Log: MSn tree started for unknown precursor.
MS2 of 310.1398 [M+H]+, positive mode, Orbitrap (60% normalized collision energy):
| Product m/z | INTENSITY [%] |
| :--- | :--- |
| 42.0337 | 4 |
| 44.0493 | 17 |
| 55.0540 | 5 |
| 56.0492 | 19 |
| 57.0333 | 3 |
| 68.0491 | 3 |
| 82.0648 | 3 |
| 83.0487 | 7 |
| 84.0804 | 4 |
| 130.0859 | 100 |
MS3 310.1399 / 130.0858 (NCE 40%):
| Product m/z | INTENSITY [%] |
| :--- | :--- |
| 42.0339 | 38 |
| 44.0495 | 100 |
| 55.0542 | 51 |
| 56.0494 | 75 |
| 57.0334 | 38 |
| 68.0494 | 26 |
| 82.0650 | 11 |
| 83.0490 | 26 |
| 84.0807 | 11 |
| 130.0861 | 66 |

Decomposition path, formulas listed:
C14H20N3O5+, minus C8H8N2O3 gives C6H12NO2+
Formula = C14H19N3O5
Smiles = c1ccc([N+](=O)[O-])c(NC(=O)CCN2CC(O)CC2CO)c1
